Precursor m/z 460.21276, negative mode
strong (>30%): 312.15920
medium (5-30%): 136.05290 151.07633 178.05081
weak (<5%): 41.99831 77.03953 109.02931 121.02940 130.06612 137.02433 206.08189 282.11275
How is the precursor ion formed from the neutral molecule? [M-H]-. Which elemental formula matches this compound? C28H31NO5. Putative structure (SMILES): COc1cc(C(=O)N(CCCc2ccccc2)Cc2ccc(CC(=O)O)cc2)cc(OC)c1C. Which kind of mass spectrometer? Orbitrap ID-X, MSn scans merged into one pseudo-MS2. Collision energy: stepped or merged NCE 15/20/40/60.
